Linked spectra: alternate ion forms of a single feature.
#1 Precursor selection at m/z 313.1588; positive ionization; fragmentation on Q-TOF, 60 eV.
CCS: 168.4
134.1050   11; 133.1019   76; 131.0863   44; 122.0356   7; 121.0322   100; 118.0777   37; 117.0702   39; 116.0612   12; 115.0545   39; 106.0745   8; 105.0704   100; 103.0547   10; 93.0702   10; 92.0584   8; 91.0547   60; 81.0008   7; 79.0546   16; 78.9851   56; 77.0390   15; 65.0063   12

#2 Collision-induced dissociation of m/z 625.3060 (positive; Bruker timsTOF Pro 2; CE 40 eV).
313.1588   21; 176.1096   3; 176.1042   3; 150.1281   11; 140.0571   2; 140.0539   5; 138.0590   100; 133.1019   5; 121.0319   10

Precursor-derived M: 312.1515 from 313.1588 as [M+H]+, 312.1494 from 625.3060 as [2M+H]+.
Q: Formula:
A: C15H24N2O3S
Q: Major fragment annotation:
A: from the [M+H]+ precursor, 133.1019 C10H13+; 121.0322 C4H9O2S+; 105.0704 C8H9+; 91.0547 C7H7+; 78.9851 CH3O2S+
Q: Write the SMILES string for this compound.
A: Cc1cc(C)cc(CCNC(=O)NCCCS(C)(=O)=O)c1
